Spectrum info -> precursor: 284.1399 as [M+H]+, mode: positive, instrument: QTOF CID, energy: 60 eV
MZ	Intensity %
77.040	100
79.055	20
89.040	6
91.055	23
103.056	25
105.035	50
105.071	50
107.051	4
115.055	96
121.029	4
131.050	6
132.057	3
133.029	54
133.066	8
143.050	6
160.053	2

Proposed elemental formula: C16H17N3O2. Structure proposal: O=C(c1ccccc1OC1CC1)N1CC(n2ccnc2)C1.
